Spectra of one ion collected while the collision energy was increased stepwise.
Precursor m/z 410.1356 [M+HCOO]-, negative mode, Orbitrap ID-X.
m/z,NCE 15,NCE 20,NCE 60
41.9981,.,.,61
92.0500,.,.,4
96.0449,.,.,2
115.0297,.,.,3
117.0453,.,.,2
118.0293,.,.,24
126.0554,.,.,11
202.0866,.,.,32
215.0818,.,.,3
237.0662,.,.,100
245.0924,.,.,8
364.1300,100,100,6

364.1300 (C20H18N3O4-) is most intense at low collision energy but is overtaken by 237.0662 (C14H9N2O2-) at high collision energy.
fragments	364.1300 C20H18N3O4-, 237.0662 C14H9N2O2-, 126.0554 C6H8NO2-, 41.9981 CNO-
formula	C20H19N3O4
smiles	C(CO)(NC(=O)c1ccc2c(=O)n(-c3ccccc3)c(=O)[nH]c2c1)C1CC1
